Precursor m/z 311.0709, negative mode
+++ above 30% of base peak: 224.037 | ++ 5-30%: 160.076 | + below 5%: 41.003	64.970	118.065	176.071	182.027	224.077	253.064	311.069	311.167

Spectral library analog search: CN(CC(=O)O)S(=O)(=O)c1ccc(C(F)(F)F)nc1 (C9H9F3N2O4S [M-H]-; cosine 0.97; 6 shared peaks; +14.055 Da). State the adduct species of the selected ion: [M-H]-. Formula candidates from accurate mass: C13H16N2O5S (+0.6 ppm), C13H22ClFOS2 (-0.9 ppm), C16H21ClS2 (+2.7 ppm), C11H21O6PS (-4.7 ppm), C8H16F4N2O4S (+4.8 ppm); 34 CHNOPSFCl formulas within 5 ppm. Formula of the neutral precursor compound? C13H16N2O5S. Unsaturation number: 7. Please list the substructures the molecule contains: carboxylic acid, amide, sulfonamide, benzene ring. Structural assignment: S(=O)(=O)(c1ccc2c(c1)N(C(C)=O)CC2)N(C)CC(=O)O. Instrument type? Orbitrap ID-X. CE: NCE 30%.
